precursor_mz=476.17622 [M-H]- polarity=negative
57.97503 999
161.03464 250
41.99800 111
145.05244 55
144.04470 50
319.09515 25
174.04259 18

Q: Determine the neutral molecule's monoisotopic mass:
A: 477.1835
Q: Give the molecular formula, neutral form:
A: C25H27N5O3S
Q: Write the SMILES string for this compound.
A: COc1ccc2[nH]cc(CCNC(=O)c3cccc(NC(=O)c4nnc(CC(C)C)s4)c3)c2c1
Q: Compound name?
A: N-(3-{[2-(5-METHOXY-1H-INDOL-3-YL)ETHYL]CARBAMOYL}PHENYL)-5-(2-METHYLPROPYL)-1,3,4-THIADIAZOLE-2-CARBOXAMIDE
Q: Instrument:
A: Orbitrap ID-X
Q: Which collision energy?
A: NCE 60%
